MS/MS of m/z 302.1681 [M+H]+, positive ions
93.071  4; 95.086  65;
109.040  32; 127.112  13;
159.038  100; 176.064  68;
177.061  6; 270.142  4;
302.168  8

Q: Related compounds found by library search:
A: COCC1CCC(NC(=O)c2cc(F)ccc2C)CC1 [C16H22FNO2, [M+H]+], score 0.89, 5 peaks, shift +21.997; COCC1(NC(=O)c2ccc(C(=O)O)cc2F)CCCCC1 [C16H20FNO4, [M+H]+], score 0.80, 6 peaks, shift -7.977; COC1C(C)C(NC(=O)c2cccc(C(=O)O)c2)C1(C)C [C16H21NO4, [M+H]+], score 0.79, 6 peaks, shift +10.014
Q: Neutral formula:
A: C14H21F2N3O2
Q: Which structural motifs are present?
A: amide, methoxy, pyrazole
Q: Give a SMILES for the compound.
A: FC(F)n1nc(C(=O)NC2(COC)CCCCC2)cc1C
Q: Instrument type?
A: Bruker timsTOF Pro 2
Q: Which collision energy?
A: 20/40/60 eV combined
Q: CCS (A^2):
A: 167.3
